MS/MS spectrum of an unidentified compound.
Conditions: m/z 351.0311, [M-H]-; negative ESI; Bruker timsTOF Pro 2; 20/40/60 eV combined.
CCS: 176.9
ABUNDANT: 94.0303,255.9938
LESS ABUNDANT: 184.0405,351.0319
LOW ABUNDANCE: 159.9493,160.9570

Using [M-H]-, the arithmetic 351.0311 + 1.0073 gives 352.0384 Da for M.
formula_candidates=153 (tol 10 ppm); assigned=C16H14Cl2N2O3; error=+0.6 ppm; rdbe=10
What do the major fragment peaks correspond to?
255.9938 C11H8Cl2NO2-, loss of C5H5NO
184.0405 C11H6NO2-, loss of C5H7Cl2NO
160.9570 C6H3Cl2O-, loss of C10H10N2O2
94.0303 C5H4NO-, loss of C11H9Cl2NO2
Pretty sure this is 3,5-dichloro-2-[3-(pyridin-3-yloxy)pyrrolidine-1-carbonyl]phenol, C16H14Cl2N2O3, SMILES c1(Cl)cc(O)c(C(=O)N2CCC(Oc3cccnc3)C2)c(Cl)c1.
